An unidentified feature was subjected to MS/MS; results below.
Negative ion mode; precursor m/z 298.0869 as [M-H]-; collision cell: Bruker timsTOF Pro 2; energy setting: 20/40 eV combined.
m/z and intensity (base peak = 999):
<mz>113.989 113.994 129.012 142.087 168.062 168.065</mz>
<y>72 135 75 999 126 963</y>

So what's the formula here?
C12H17N3O4S
Connectivity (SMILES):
COc1cnc(NC(=O)NC2CCC(C(=O)O)CC2)s1
Name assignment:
4-{[(5-methoxy-1,3-thiazol-2-yl)carbamoyl]amino}cyclohexane-1-carboxylic acid
